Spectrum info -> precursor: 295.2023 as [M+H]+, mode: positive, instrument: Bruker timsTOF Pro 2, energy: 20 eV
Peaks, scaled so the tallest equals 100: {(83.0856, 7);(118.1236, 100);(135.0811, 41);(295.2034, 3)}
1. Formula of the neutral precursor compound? C16H26N2O3
2. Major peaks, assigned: 135.0811 C9H11O+, 118.1236 C6H16NO+, 83.0856 C6H11+
3. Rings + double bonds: 5
4. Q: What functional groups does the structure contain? alcohol, methoxy, urea, benzene ring
5. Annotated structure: COc1ccc(CNC(=O)NC(CO)CC(C)C)cc1C
